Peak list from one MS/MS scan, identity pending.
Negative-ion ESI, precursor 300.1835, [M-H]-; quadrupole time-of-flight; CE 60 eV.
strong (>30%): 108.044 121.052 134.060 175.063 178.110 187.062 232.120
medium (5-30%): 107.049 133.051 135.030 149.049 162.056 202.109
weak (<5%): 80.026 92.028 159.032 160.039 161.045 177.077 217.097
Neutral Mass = 301.1903
Precursor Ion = C16H22N5O-
Fragments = 232.120 C11H14N5O-; 187.062 C9H7N4O-; 178.110 C8H12N5-; 175.063 C8H7N4O-; 162.056 C7H6N4O-; 133.051 C6H5N4-; 121.052 C5H5N4-; 108.044 C6H6NO-
Formula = C16H23N5O
Rdbe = 8
Groups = amide, secondary amine, aniline nitrogen, piperazine, pyrimidine
Smiles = O=C(Nc1cnc(N2CCNCC2)nc1)C1CC2CCCC21
